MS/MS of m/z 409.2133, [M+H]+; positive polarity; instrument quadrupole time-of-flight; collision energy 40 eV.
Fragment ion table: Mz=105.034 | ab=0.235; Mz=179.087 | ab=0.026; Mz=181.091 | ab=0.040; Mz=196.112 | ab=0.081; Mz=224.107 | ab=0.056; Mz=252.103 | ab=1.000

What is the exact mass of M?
408.2049
Which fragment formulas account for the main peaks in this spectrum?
252.103 C16H14NO2+; 196.112 C14H14N+; 105.034 C7H5O+
Suggest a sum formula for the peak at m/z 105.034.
C7H5O+
Diagnostic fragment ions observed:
105.034 = benzoyl
So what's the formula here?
C24H28N2O4
Putative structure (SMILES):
COC(=O)C1(C)CN(C(=O)c2ccc(C(=O)NCc3cccc(C)c3)cc2)CC1C
